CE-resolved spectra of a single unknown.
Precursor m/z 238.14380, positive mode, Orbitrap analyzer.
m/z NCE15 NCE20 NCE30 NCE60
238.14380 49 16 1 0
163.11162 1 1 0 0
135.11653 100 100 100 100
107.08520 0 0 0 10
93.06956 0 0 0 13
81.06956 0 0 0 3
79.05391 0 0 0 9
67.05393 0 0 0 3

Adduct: [M+H]+
Fragments: 135.11653 C10H15+, 93.06956 C7H9+
Formula: C13H19NO3
Smiles: O=C(O)CNC(=O)C12CC3CC(CC(C3)C1)C2
Name: 1-adamantecarboxylic acid glycine
